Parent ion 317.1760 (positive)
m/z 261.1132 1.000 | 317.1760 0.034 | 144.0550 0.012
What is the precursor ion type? [M+H]+
Formulas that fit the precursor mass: C20H20N4 (-0.2 ppm), C12H21F5N4 (+0.3 ppm), C9H25FN6O3S (-1.8 ppm), C10H26FN4O4P (+3.6 ppm), C9H23ClF2N8 (-4.8 ppm); 15 CHNOPSFCl formulas within 5 ppm
Formula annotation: C20H20N4
Annotated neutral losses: C4H8 (butene) to 261.1132
Count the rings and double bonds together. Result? 13
Propose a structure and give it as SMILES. CCCCn1c(-c2cccc(C)c2)nc2nc3ccccc3nc21
Which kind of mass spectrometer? Orbitrap ID-X
Collision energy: NCE 45
